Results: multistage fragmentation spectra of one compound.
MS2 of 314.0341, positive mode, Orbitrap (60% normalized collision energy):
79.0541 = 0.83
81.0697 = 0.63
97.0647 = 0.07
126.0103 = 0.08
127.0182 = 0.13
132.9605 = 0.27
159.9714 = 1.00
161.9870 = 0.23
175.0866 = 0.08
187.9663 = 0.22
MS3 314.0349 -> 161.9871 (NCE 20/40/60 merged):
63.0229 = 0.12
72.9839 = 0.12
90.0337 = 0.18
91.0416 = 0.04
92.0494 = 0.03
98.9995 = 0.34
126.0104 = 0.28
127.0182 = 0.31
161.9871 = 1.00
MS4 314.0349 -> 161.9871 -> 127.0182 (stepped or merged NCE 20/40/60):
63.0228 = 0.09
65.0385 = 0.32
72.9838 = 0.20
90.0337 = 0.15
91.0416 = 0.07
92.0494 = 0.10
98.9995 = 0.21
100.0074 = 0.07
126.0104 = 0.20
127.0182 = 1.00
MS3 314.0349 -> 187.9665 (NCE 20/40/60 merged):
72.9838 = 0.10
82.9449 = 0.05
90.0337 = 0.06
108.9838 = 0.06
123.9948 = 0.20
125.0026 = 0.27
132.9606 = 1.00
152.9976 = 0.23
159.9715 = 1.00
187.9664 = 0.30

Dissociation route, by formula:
C14H14Cl2NO3+ -(C8H8O3)-> C6H6Cl2N+ -(Cl)-> C6H6ClN+
C14H14Cl2NO3+ -(C7H10O2)-> C7H4Cl2NO+
Question: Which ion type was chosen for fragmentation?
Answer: [M+H]+
Question: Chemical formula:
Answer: C14H13Cl2NO3
Question: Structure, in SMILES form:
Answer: O=C(O)C1CC=CCC1C(=O)Nc1cc(Cl)ccc1Cl
Question: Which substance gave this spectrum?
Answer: 6-[(2,5-dichlorophenyl)carbamoyl]cyclohex-3-ene-1-carboxylic acid
